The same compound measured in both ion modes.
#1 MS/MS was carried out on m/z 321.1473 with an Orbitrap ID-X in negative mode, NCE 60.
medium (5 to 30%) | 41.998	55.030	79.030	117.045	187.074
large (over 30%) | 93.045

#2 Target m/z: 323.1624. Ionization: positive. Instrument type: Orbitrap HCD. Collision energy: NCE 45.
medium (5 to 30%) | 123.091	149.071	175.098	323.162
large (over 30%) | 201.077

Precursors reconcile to 322.1546 from 321.1473 as [M-H]-, 322.1551 from 323.1624 as [M+H]+.
FORMULA: C17H18N6O
FRAGMENTS: from the [M-H]- precursor, 117.045 C7H5N2-; 79.030 C4H3N2-; 41.998 CNO-
SMILES: CC(C)c1ncncc1C(=O)Nc1cccc(-c2nncn2C)c1
